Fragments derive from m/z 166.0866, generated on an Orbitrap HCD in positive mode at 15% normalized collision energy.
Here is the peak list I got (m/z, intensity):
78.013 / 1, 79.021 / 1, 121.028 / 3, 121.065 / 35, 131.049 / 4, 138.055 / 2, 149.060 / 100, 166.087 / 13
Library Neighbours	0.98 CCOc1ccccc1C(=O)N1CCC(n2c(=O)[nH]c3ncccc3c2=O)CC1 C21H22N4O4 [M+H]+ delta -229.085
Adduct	[M+H]+
Neutral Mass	165.0790
Formula	C9H11NO2
Groups	amide, benzene ring
Name	2-ETHOXYBENZAMIDE
Smiles	NC(=O)c1ccccc1OCC
